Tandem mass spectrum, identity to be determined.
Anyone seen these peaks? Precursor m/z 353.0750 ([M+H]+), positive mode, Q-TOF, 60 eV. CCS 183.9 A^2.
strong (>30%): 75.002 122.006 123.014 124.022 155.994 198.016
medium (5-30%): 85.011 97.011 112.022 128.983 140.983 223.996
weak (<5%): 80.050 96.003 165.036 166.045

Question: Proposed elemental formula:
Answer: C14H16N4O3S2
Question: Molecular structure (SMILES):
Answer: c1csc(-c2nsc(NC(=O)NC3CCC(C(=O)O)C3)n2)c1C
